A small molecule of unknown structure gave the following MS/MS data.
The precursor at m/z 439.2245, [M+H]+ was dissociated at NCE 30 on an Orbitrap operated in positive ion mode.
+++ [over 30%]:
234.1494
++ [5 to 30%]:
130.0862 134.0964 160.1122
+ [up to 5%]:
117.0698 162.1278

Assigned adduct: [M+H]+. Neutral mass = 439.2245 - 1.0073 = 438.2172 Da.
At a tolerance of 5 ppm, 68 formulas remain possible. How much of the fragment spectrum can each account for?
C22H31FN2O6 +1.4 ppm, 100%
C23H27FN6O2 -1.7 ppm, 100%
C18H30N8O3S +2.4 ppm, 100%
C25H30N2O5 +4.0 ppm, 100%
Parsimony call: C25H30N2O5 (+4.0 ppm, RDBE 12) beats C22H31FN2O6, which covers the fragments equally but needs more heteroatom kinds.
Assign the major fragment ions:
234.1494 C14H20NO2+, loss of C11H11NO3
160.1122 C11H14N+, loss of C14H17NO5
134.0964 C9H12N+, loss of C16H19NO5
130.0862 C6H12NO2+, loss of C19H19NO3
117.0698 C9H9+, loss of C16H22N2O5
This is quinapril (C25H30N2O5): C1c2ccccc2CC(C(=O)O)N1C(=O)C(C)NC(CCc1ccccc1)C(=O)OCC
